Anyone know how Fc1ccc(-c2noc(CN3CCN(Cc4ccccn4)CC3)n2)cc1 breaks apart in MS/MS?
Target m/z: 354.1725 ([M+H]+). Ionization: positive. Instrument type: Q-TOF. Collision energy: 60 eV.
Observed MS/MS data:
# m/z	relative abundance
70.0658	6
80.0499	6
83.0607	24
92.0500	42
97.0766	30
98.0847	100
106.0659	24
111.0924	6
117.0580	6
118.0659	25
120.0811	7
121.0770	5
132.0694	4
133.0768	19
135.0928	5
147.0920	12
